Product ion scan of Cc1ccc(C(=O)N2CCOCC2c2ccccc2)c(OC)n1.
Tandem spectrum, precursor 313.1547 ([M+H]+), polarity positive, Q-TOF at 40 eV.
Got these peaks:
   mass/charge     norm. int.     annotation
============================================
       92.0503           0.14         C6H6N+
       94.0658           0.04         C6H8N+
      120.0457           0.10        C7H6NO+
      122.0609           0.05        C7H8NO+
      135.0563           0.03       C7H7N2O+
      136.0403           0.08       C7H6NO2+
      149.0720           0.41       C8H9N2O+
      150.0559           1.00       C8H8NO2+
      152.0720           0.04      C8H10NO2+
      193.0985           0.06    C10H13N2O2+
CCS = 172.2
